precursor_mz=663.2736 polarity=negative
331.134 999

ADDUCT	[2M-H]-
NEUTRAL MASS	332.1406
FORMULA	C14H24N2O5S
FRAGMENTS	331.134 C14H23N2O5S-
SMILES	CCS(=O)(=O)N1CCC(C(=O)NC2CCCC2C(=O)O)CC1
NAME	rac-(1R,2S)-2-[1-(ethanesulfonyl)piperidine-4-amido]cyclopentane-1-carboxylic acid
INSTRUMENT	Bruker timsTOF Pro 2
COLLISION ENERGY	40 eV
CCS	250.6
